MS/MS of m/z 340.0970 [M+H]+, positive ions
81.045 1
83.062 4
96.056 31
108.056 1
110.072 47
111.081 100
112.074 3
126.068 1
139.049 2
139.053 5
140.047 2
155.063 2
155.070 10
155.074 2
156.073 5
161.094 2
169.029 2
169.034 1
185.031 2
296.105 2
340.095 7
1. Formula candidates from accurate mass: C13H15FN5O3P (+0.2 ppm), C9H20F3N3O3S2 (-0.3 ppm), C14H17N3O5S (+2.5 ppm); 84 CHNOPSFCl formulas within 10 ppm
2. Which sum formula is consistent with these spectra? C14H17N3O5S
3. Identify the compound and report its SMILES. CCOc1ccc(S(=O)(=O)NC(C(=O)O)c2ccnn2C)cc1
4. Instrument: Bruker timsTOF Pro 2
5. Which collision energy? 20 eV
6. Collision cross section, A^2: 181.6
